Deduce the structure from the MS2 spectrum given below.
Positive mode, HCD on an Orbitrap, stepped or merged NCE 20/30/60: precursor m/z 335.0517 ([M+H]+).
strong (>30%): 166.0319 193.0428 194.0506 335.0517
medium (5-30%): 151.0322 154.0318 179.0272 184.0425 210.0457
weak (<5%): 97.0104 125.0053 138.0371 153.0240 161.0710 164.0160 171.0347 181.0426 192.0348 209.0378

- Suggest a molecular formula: C15H14N2O3S2
- What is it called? 5,6-dimethyl-2-[(phenylsulfonyl)methyl]thieno[2,3-d]pyrimidin-4(3H)-one
- Molecular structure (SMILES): O=c1[nH]c(CS(=O)(=O)c2ccccc2)nc2sc(C)c(C)c12
